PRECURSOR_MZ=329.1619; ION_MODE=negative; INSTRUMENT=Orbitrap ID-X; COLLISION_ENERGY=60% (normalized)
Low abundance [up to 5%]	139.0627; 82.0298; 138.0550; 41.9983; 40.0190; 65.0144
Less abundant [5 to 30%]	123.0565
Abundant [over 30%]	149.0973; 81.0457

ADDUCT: [M-H]-
NEUTRAL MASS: 330.1692
FORMULA: C17H22N4O3
FRAGMENTS: 149.0973 C10H13O-; 139.0627 C5H7N4O-; 81.0457 C4H5N2-
SMILES: Cc1ccc(C(C)C)c(OCC(=O)NNC(=O)c2cc(C)[nH]n2)c1
